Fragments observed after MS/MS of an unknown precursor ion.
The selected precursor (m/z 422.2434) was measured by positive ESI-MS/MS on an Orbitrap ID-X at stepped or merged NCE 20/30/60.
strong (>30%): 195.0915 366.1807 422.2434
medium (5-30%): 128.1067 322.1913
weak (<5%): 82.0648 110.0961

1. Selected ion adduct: [M+H]+
2. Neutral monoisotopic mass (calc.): 421.2365
3. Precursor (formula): C25H32N3O3+
4. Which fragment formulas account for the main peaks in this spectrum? 366.1807 C21H24N3O3+; 322.1913 C20H24N3O+; 195.0915 C13H11N2+; 128.1067 C7H14NO+; 110.0961 C7H12N+
5. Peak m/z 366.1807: C21H24N3O3+
6. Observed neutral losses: C4H8 (butene) to 366.1807, C5H8O2 (C5H8O2 (Boc group as isobutene + CO2)) to 322.1913
7. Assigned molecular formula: C25H31N3O3
8. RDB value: 12
9. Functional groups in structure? alcohol, carbamate, benzene ring, piperidine, imidazole
10. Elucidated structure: CC(C)(C)OC(=O)N1CCC(C(CO)n2c(-c3ccccc3)nc3ccccc32)CC1
